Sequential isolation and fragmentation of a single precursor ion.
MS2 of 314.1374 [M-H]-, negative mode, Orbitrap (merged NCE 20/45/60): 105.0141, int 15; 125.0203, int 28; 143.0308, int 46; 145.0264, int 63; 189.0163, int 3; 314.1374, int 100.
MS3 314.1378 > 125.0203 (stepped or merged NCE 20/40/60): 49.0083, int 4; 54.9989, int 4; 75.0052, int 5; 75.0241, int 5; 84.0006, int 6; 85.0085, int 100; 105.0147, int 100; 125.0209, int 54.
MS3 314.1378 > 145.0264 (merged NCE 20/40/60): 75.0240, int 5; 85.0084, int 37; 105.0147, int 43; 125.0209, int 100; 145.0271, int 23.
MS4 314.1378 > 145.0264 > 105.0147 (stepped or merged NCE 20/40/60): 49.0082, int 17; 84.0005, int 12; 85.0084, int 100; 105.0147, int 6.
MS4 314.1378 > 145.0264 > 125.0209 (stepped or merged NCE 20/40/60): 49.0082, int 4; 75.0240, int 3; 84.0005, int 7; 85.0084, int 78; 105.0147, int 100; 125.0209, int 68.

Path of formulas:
C16H19F3NO2- -(C9H16FNO2)-> C7H3F2-
C16H19F3NO2- -(C9H15NO2)-> C7H4F3- -(F2H2)-> C7H2F-
C16H19F3NO2- -(C9H15NO2)-> C7H4F3- -(FH)-> C7H3F2-
Question: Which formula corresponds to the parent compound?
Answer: C16H20F3NO2
Question: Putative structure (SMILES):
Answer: O=C(NC(C)(C)C1CCOCC1)c1ccc(C(F)F)c(F)c1
